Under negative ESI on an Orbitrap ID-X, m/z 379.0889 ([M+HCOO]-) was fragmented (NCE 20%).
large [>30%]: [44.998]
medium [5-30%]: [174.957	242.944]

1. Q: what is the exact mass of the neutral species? 334.0907
2. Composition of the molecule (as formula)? C17H19ClN2OS
